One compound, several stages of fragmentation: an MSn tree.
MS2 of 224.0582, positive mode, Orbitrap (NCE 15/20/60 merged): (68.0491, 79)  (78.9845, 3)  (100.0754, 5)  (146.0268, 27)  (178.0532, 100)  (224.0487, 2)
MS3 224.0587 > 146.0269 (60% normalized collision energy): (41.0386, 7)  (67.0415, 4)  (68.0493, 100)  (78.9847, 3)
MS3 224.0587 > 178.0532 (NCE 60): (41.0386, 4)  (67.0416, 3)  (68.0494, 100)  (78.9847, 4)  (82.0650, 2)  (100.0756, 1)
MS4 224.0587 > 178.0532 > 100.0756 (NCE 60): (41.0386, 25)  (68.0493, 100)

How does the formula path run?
C7H14NO5S+ -(C2H6O3)-> C5H8NO2S+
C7H14NO5S+ -(CH2O2)-> C6H12NO3S+ -(CH2O2S)-> C5H10NO+
1. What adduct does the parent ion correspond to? [M+H]+
2. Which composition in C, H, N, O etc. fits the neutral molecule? C7H13NO5S
3. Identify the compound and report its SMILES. COC1CC(C(=O)O)N(S(C)(=O)=O)C1
4. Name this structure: rac-(2r,4s)-1-methanesulfonyl-4-methoxypyrrolidine-2-carboxylic acid
